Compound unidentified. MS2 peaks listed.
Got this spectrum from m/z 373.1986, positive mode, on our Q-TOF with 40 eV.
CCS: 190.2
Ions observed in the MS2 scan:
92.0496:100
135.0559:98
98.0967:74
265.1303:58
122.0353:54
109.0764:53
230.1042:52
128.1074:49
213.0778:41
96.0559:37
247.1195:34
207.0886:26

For [M+H]+ the neutral molecule weighs 373.1986 - 1.0073 = 372.1913.
70 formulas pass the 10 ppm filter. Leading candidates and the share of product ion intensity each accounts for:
C18H24N6O3 +0.9 ppm, 100%
C18H32N2O2S2 +2.2 ppm, 87%
C13H25ClN10O +3.2 ppm, 86%
C17H28N2O7 +4.5 ppm, 87%
best_formula=C18H24N6O3 ppm_error=+0.9 rdbe=10
Working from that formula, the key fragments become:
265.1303 C12H17N4O3+, loss of C6H8N2
135.0559 C7H7N2O+, loss of C11H18N4O2
122.0353 C5H4N3O+, loss of C13H21N3O2
98.0967 C6H12N+, loss of C12H13N5O3
92.0496 C6H6N+, loss of C12H19N5O3
Substructure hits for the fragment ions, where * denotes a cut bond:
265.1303 *C(=O)Nc1cnn(CC(=O)N2CC(C)OC(C)C2)c1
135.0559 *C(=O)NCc1cccnc1
92.0496 *Cc1cccnc1
The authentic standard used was 3-{1-[2-(2,6-dimethylmorpholin-4-yl)-2-oxoethyl]-1H-pyrazol-4-yl}-1-[(pyridin-3-yl)methyl]urea, C18H24N6O3, SMILES CC1CN(C(=O)Cn2cc(NC(=O)NCc3cccnc3)cn2)CC(C)O1.
